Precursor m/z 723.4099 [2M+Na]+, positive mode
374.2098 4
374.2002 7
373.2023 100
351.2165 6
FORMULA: C21H26N4O
PRECURSOR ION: C42H52N8NaO2+
INSTRUMENT: Bruker timsTOF Pro 2
COLLISION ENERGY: 20 eV
CCS: 265.8
